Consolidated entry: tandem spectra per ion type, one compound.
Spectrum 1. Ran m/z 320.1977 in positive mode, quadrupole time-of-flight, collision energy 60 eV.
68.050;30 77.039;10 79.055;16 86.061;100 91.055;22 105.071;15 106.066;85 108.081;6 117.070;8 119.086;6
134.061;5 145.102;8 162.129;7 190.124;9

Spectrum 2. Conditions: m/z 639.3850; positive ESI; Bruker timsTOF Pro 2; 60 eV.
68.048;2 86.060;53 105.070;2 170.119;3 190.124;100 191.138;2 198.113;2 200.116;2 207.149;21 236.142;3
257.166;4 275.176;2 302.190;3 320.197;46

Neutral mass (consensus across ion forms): 319.1904 from 320.1977 as [M+H]+, 319.1889 from 639.3850 as [2M+H]+
Q: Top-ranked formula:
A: C17H25N3O3
Q: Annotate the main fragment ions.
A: from the [2M+H]+ precursor, 320.197 C17H26N3O3+, 257.166 C16H21N2O+, 207.149 C12H19N2O+, 190.124 C12H16NO+, 86.060 C4H8NO+
Q: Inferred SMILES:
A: CCC(C)C(=O)Nc1cccc(CNC(=O)C2CC(O)CN2)c1
